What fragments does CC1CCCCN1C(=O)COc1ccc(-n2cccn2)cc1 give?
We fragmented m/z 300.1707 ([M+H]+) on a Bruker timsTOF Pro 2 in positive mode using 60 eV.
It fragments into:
x=84.081 y=100 (C5H10N+); x=131.061 y=17 (C8H7N2+); x=98.097 y=15 (C6H12N+); x=70.065 y=12 (C4H8N+); x=173.071 y=12 (C10H9N2O+); x=118.065 y=10 (C8H8N+); x=116.050 y=9 (C8H6N+); x=145.077 y=9 (C9H9N2+); x=161.072 y=8 (C9H9N2O+); x=104.050 y=6 (C7H6N+); x=126.091 y=6 (C7H12NO+); x=91.055 y=6 (C7H7+); x=160.063 y=6 (C9H8N2O+); x=133.052 y=6 (C8H7NO+); x=77.039 y=6 (C6H5+); x=117.057 y=5 (C8H7N+); x=112.112 y=5 (C7H14N+); x=134.060 y=5 (C8H8NO+); x=143.061 y=4 (C9H7N2+); x=159.055 y=4 (C9H7N2O+)
CCS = 179.7
